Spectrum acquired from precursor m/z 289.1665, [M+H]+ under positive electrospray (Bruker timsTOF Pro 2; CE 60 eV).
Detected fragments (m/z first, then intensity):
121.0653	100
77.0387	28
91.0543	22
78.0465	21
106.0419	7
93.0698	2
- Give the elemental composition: C15H20N4O2
- Output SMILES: COc1ccc(CNC(=O)NCCCn2ccnc2)cc1
